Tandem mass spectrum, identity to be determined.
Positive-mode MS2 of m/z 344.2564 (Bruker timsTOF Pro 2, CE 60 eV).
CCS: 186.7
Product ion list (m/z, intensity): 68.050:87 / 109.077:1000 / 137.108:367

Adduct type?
[M+H]+
What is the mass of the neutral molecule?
343.2484
Report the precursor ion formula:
C18H30N7+
Determine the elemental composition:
C18H29N7
Structure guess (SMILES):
CCn1nc(C)c(CNCC2CCCN2c2cc(NC)ncn2)c1C
